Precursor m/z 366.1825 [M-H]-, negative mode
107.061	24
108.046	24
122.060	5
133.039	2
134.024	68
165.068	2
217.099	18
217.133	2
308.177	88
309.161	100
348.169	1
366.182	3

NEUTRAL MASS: 367.1896
FORMULA: C21H25N3O3
FRAGMENTS: 309.161 C19H21N2O2-; 308.177 C19H22N3O-; 134.024 C7H4NO2-; 108.046 C6H6NO-; 107.061 C6H7N2-
SMILES: NC(=O)COc1cccc(NC(=O)C2CCN(Cc3ccccc3)CC2)c1
INSTRUMENT: Bruker timsTOF Pro 2
COLLISION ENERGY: 40 eV
CCS: 201.5
